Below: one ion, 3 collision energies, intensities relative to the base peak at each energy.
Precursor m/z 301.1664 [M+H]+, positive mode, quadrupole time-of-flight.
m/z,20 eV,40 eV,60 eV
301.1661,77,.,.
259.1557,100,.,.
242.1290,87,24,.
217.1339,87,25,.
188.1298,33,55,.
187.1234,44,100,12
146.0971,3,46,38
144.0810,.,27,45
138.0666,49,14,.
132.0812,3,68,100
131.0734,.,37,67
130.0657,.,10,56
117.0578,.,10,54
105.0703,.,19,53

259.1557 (C14H19N4O+) is most intense at low collision energy but is overtaken by 132.0812 (C9H10N+) at high collision energy.
{"fragments": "259.1557 C14H19N4O+; 217.1339 C13H17N2O+; 188.1298 C12H16N2+; 187.1234 C12H15N2+; 146.0971 C10H12N+; 144.0810 C10H10N+; 138.0666 C6H8N3O+; 132.0812 C9H10N+", "formula": "C16H20N4O2", "smiles": "Cc1ccc(C)c(N2CCN(C(=O)c3noc(C)n3)CC2)c1"}
